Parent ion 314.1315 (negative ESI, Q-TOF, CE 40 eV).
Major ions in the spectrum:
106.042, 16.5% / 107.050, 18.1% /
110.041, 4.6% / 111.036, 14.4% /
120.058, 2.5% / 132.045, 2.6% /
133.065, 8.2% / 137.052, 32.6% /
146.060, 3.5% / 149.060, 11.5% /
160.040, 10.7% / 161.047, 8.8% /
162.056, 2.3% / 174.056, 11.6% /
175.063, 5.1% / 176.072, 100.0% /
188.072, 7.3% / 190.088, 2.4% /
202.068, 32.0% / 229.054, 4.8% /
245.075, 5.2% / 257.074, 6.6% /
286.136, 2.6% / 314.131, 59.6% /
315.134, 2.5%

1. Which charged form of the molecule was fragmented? [M-H]-
2. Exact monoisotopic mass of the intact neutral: 315.1383
3. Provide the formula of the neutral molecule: C17H18FN3O2
4. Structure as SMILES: Cc1ccc(C(=O)N2CCN(c3ccc(F)cn3)CC2)cc1O
